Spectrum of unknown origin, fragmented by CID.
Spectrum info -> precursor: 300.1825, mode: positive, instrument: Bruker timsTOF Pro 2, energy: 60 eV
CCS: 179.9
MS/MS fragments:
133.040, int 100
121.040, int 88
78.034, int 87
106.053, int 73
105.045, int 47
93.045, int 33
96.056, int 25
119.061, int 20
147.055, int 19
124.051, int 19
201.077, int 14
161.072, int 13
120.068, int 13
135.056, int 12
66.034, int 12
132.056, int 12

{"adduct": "[M+H]+", "formula": "C16H21N5O", "smiles": "Cn1cc(NC(=O)c2ccc(N3CCCCCC3)nc2)cn1", "name": "6-(azepan-1-yl)-N-(1-methyl-1H-pyrazol-4-yl)pyridine-3-carboxamide"}
